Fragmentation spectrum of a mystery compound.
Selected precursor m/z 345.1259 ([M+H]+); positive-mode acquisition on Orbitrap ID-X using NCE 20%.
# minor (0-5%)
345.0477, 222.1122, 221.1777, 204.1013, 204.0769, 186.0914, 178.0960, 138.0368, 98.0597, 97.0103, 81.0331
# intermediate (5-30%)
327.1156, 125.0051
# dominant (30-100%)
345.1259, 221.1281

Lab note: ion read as [M+H]+, so M = 345.1259 - 1.0073 = 344.1186 Da.
Formula: C18H20N2O3S, -2.4 ppm, RDBE 10 (one of 42 candidates at 5 ppm).
Major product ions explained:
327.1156 C18H19N2O2S+, loss of water (H2O)
221.1281 C12H17N2O2+, loss of C6H4OS
125.0051 C6H5OS+, loss of C12H16N2O2
98.0597 C5H8NO+, loss of C13H13NO2S
97.0103 C5H5S+, loss of C13H16N2O3
Formula C18H20N2O3S - structure N(CC1CC(=O)N(c2ccc(OC)cc2)C1)C(=O)Cc1cccs1.
